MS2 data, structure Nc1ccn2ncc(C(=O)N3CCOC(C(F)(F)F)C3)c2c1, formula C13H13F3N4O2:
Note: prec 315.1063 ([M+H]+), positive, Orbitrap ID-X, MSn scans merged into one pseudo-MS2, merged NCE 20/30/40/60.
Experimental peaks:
51.0229: 6, 74.0035: 9, 77.0385: 3, 78.0337: 12, 79.0290: 6, 95.0491: 3, 104.0494: 15, 105.0447: 22, 132.0556: 28, 138.0161: 3, 160.0505: 100, 182.0423: 9, 315.1064: 16
